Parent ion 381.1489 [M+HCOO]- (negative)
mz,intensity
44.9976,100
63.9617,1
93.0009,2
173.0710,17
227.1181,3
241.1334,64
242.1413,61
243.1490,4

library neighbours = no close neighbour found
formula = C17H24N2O3S
groups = amide, aniline nitrogen, sulfonamide, benzene ring
smiles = CCS(=O)(=O)N1CCCc2ccc(NC(=O)C3CCCC3)cc21
instrument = Orbitrap ID-X
collision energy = NCE 60
